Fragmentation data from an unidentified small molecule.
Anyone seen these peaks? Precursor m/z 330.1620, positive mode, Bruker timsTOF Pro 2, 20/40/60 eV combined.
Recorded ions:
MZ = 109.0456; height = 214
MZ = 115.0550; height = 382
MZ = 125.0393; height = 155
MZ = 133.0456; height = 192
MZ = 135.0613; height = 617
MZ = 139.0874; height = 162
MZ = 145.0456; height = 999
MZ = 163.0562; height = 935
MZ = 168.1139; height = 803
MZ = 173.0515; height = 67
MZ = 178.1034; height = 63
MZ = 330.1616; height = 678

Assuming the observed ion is [M+H]+, M is 330.1620 - 1.0073 = 329.1547 Da.
Got 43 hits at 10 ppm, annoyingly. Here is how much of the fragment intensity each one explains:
C9H22F2N7O2P +2.0 ppm, 78%
C18H20FN3O2 +2.3 ppm, 100%
C8H21F2N9OS -3.2 ppm, 94%
C8H18F3N9O2 +3.5 ppm, 95%
C11H17F2N9O +7.0 ppm, 95%
With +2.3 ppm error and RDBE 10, C18H20FN3O2 fits the fragments better than the alternatives.
Annotated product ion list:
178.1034 C11H13FN+, loss of C7H8N2O2
163.0562 C10H8FO+, loss of C8H13N3O
145.0456 C10H6F+, loss of C8H15N3O2
135.0613 C9H8F+, loss of C9H13N3O2
133.0456 C9H6F+, loss of C9H15N3O2
109.0456 C7H6F+, loss of C11H15N3O2; fluorobenzyl
Portions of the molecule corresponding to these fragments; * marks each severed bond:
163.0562 *C(=O)C1CC1c1ccccc1F
135.0613 *C1CC1c1ccccc1F
133.0456 *C1CC1c1ccccc1F
109.0456 *C(*)c1ccccc1F
The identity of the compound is Cc1noc(C2CCCN(C(=O)C3CC3c3ccccc3F)C2)n1, formula C18H20FN3O2.
Without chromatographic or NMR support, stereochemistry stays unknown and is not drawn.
